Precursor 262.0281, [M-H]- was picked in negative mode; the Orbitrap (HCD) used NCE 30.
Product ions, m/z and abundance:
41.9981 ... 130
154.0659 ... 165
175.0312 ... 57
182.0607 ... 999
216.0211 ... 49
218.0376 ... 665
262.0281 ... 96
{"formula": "C13H10ClNO3", "groups": "carboxylic acid; benzene ring; pyridine; aryl chloride", "smiles": "O=C(O)c1ccc(=O)n(Cc2ccccc2Cl)c1"}
